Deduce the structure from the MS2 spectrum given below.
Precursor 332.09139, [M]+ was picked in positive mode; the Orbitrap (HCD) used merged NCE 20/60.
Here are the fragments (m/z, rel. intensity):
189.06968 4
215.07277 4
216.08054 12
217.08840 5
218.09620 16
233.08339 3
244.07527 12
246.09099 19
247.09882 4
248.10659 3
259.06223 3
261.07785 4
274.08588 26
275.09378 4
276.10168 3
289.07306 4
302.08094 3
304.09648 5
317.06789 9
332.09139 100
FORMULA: C20H14NO4+
SMILES: C[n+]1cc2c3c(ccc2c2ccc4cc5c(cc4c21)OCO5)OCO3
NAME: Sanguinarine
REPORTED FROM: Chelidonium majus, Sanguinaria canadensis, Papaver somniferum, Eschscholzia californica, among others
